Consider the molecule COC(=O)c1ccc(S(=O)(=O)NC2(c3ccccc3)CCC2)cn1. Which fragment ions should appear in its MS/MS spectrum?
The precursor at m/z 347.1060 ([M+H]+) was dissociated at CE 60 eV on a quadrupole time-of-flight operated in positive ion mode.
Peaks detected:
short, up to 5%	81.0446 / 109.0400 / 116.0622 [C9H8+] / 175.0177
medium, 5 to 30%	66.0339 [C4H4N+] / 79.9800 [H2NO2S+] / 91.0544 [C7H7+] / 93.0452 / 103.0545 [C8H7+] / 159.0029
tall, over 30%	78.0337 [C5H4N+] / 157.0072 [C5H5N2O2S+]
